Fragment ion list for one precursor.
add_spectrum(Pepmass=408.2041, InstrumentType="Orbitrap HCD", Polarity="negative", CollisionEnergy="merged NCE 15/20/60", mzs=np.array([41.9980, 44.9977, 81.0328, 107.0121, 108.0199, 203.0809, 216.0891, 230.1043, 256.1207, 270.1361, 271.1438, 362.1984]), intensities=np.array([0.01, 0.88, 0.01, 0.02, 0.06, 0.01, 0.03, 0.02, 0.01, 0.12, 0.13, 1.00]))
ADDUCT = [M+HCOO]-
FORMULA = C21H25N5O
SMILES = Cn1cc(C(=O)Nc2cnn(Cc3ccccc3)c2)c(C2CCCCC2)n1
NAME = N-(1-benzyl-1H-pyrazol-4-yl)-3-cyclohexyl-1-methyl-1H-pyrazole-4-carboxamide
